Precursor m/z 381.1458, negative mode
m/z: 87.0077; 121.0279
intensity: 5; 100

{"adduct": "[M-H]-", "neutral_mass": "382.1529", "formula": "C21H22N2O5", "fragments": "121.0279 C7H5O2-", "smiles": "COc1ccccc1N1CC(C(=O)N2CCOc3cc(O)ccc3C2)CC1=O", "instrument": "Bruker timsTOF Pro 2", "collision_energy": "60 eV", "ccs": "199.8"}
